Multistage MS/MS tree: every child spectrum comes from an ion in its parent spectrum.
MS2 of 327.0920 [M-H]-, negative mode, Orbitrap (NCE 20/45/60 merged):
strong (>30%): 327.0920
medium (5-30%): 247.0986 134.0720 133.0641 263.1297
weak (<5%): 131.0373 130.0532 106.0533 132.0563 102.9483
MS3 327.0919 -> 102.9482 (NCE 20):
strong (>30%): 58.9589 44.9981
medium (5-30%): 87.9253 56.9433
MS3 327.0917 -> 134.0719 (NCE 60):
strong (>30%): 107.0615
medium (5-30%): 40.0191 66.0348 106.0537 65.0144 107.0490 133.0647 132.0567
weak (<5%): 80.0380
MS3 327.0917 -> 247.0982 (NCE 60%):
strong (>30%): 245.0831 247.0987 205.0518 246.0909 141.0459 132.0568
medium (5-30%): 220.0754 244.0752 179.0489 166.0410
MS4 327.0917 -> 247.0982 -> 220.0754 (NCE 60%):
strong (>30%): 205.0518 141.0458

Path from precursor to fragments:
C16H15N4O2S- -(C9H7NO2S)-> C7H8N3-
formula: C16H16N4O2S
smiles: c1(NS(=O)(=O)c2cccc3ccn(C)c23)cnc(C2CC2)nc1
